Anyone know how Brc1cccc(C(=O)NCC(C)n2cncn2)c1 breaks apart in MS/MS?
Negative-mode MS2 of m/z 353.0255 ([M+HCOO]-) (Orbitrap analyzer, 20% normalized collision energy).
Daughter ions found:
strong (>30%): 68.0248 [C2H2N3-] 307.0200 [C12H12BrN4O-]
medium (5-30%): 44.9976
